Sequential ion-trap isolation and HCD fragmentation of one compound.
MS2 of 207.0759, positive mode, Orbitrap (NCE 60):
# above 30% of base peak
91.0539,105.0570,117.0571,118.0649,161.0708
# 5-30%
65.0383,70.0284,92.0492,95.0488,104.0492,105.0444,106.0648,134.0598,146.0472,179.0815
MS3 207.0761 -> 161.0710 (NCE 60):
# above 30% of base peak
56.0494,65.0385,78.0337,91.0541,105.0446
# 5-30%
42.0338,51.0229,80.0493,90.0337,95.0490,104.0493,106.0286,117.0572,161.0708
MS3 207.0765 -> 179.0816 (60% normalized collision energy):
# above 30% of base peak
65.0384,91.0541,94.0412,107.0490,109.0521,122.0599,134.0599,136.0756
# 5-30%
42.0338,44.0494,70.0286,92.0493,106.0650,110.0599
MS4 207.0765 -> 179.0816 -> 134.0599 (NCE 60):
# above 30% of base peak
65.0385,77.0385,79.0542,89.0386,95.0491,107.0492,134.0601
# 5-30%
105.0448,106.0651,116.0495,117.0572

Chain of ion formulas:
C10H11N2O3+ -(CH2O2)-> C9H9N2O+
C10H11N2O3+ -(CO)-> C9H11N2O2+ -(CH3NO)-> C8H8NO+
Precursor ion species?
[M+H]+
Formula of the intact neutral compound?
C10H10N2O3
Annotated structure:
O=C(O)c1cccc(N2CCNC2=O)c1
